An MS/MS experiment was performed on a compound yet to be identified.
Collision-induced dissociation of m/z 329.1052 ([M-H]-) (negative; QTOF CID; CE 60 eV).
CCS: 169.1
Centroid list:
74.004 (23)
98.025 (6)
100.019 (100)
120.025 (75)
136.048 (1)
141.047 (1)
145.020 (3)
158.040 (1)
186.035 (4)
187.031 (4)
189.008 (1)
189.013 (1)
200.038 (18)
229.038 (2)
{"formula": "C16H15FN4O3", "smiles": "Cc1noc(C2C(C)OCCN2C(=O)c2ccc(F)c(C#N)c2)n1"}
